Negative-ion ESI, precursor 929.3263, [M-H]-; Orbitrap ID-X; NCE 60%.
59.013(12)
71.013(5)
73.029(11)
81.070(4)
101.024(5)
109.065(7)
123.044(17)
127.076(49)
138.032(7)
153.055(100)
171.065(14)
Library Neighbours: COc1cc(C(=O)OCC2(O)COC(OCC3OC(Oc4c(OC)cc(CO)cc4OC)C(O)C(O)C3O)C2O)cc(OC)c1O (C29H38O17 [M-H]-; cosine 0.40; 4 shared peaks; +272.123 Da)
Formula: C42H58O23
Smiles: CC(=O)OCC1OC(OC(CC(=O)OCc2ccc(OC3OC(CO)C(O)C(O)C3O)cc2)(CC(C)C)C(=O)OCc2ccc(OC3OC(CO)C(O)C(O)C3O)cc2)C(O)C(O)C1O
Name: Gymnoside III
Reported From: Gymnadenia conopsea
